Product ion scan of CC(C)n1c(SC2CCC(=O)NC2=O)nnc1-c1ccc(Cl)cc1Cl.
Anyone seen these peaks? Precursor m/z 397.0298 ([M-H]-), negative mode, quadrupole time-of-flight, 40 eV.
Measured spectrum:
(70.9959; 2.7) "C3H3S-"
(82.0289; 2.4) "C4H4NO-"
(83.0616; 25.5)
(98.9907; 66.4) "C4H3OS-"
(114.0023; 13.7) "C4H4NOS-"
(141.9973; 100.0) "C5H4NO2S-"
(243.9492; 8.6) "C8H4Cl2N3S-"
(243.9550; 3.4)
(246.9958; 5.7)
(252.0118; 3.3)
(285.9982; 11.5) "C11H10Cl2N3S-"
(286.0083; 2.4)
(311.9773; 2.3) "C12H8Cl2N3OS-"
CCS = 189.4
